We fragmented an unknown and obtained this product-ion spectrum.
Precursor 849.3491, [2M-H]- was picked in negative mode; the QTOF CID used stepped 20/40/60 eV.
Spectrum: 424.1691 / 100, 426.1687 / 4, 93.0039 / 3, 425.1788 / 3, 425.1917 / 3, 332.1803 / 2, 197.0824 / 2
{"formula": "C23H27N3O3S", "smiles": "c1cc(C(=O)N2CCC(c3cc4ccccc4[nH]3)CC2)ccc1CNS(=O)(=O)CC", "name": "N-({4-[4-(1H-indol-2-yl)piperidine-1-carbonyl]phenyl}methyl)ethane-1-sulfonamide"}
